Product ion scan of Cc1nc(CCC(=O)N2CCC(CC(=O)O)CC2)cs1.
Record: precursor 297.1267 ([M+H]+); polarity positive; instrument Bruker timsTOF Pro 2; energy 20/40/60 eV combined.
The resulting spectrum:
# mz|I(rel) %|assignment
70.995|7|
82.065|3|C5H8N+
85.011|9|
112.022|31|C5H6NS+
126.038|34|C6H8NS+
144.102|2|C7H14NO2+
154.033|100|C7H8NOS+
156.029|5|
297.128|16|C14H21N2O3S+
Collision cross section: 171.1
